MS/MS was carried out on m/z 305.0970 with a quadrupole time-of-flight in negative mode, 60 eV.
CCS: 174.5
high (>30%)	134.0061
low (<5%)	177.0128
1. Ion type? [M-H]-
2. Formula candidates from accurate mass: C15H15F5O (-0.1 ppm), C15H18N2O3S (+1.5 ppm), C20H15FO2 (-4.3 ppm), C15H21ClF2S (+7.3 ppm); 51 CHNOPSFCl formulas within 10 ppm
3. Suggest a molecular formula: C15H18N2O3S
4. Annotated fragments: 177.0128 C8H5N2OS-; 134.0061 C7H4NS-
5. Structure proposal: C(C(=O)O)C(C)(NC(=O)c1cnc2ccsc2c1)C(C)C
